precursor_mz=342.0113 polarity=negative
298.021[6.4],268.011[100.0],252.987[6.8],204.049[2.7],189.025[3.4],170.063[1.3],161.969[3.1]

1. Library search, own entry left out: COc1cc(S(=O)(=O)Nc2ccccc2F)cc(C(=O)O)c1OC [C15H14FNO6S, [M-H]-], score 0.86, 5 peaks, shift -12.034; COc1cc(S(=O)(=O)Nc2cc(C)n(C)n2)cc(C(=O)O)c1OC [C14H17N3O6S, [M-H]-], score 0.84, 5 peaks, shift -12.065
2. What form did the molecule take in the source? [M-H]-
3. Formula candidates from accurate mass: C13H13NO6S2 (+0.4 ppm), C11H13ClF3N3S2 (-1.7 ppm), C7H10ClF4N3O6 (-2.5 ppm), C10H10Cl2F3N5O (-8.4 ppm); 110 CHNOPSFCl formulas within 10 ppm
4. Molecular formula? C13H13NO6S2
5. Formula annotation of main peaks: 298.021 C12H12NO4S2-; 268.011 C11H10NO3S2-; 161.969 C4H4NO2S2-
6. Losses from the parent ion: CO2 (carbon dioxide) to 298.021
7. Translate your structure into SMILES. O=S(=O)(Nc1ccsc1)c1cc(OC)c(OC)c(C(=O)O)c1
8. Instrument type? Bruker timsTOF Pro 2
9. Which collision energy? 20 eV
10. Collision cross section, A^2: 184.8
